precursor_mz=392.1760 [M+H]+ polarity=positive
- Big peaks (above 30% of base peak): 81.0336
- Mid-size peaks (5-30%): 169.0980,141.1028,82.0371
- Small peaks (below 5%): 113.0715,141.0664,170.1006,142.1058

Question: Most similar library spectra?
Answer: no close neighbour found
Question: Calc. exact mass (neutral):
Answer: 391.1678
Question: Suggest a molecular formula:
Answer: C18H25N5O3S
Question: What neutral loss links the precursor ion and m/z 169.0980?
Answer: C10H13N3OS
Question: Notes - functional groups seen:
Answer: imide, urea, thioether, furan
Question: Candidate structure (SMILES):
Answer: CC(C)c1nnc(SCCCN2C(=O)NC(C)(C)C2=O)n1Cc1ccco1
Question: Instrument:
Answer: Bruker timsTOF Pro 2
Question: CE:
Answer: 40 eV
Question: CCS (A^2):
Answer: 195.5
